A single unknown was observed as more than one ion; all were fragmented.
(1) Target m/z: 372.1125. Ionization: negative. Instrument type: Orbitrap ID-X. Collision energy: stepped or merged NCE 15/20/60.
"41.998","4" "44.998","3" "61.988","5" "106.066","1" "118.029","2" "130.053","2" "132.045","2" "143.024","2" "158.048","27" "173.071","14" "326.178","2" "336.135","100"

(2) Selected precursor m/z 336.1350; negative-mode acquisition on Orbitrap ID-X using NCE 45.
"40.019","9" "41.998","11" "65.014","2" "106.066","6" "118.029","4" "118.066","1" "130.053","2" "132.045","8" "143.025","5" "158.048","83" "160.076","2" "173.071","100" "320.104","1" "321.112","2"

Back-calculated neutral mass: 337.1431 from 372.1125 as [M+Cl]-, 337.1423 from 336.1350 as [M-H]-.
{"formula": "C19H19N3O3", "fragments": "from the [M+Cl]- precursor, 336.135 C19H18N3O3-, 173.071 C10H9N2O-, 41.998 CNO-", "smiles": "COc1cccc(-c2cc(C(=O)Nc3cc(CO)ccc3C)[nH]n2)c1"}
